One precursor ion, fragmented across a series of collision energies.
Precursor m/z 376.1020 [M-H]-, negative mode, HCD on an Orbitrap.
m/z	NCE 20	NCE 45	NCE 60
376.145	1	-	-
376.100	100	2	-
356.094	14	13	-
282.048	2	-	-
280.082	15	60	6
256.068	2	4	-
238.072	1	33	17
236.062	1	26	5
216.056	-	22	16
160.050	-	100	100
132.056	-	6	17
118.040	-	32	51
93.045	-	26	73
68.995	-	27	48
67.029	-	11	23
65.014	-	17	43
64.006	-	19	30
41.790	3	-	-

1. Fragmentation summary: 238.072 C12H8N5O-; 132.056 C7H6N3-; 93.045 C5H5N2-; 68.995 CF3-; 67.029 C3H3N2-; 65.014 C3HN2-; 64.006 C3N2-
2. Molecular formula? C17H14F3N5O2
3. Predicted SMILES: O=C(Nc1cccnc1)c1cnn2c1NC(c1ccco1)CC2C(F)(F)F
